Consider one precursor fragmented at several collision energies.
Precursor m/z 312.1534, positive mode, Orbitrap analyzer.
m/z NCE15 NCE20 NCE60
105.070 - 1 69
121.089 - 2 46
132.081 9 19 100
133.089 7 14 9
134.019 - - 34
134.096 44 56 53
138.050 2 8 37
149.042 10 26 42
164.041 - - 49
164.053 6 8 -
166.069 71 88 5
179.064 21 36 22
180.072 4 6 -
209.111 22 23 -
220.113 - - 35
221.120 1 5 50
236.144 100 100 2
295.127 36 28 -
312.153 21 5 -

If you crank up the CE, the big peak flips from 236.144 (C17H18N+) to 132.081 (C9H10N+).
ADDUCT	[M+H]+
FORMULA	C18H21N3S
SMILES	CCC1(c2ccccc2)NC(=S)N(c2ccc(C)c(C)c2)N1
